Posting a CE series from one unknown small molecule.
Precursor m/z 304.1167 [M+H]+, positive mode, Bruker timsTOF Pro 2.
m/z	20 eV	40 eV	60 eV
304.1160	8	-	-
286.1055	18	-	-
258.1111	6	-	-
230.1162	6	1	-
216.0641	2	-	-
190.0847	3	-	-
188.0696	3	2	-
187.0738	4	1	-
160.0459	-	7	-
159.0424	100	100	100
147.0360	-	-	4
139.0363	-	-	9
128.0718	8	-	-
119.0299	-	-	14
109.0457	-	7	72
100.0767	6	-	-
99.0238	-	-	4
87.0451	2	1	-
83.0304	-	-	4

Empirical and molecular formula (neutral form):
C14H16F3NO3
Name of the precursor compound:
2,2-dimethyl-2-[methyl({[3-(trifluoromethyl)phenyl]methyl})carbamoyl]acetic acid
Identify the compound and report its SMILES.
CN(Cc1cccc(C(F)(F)F)c1)C(=O)C(C)(C)C(=O)O
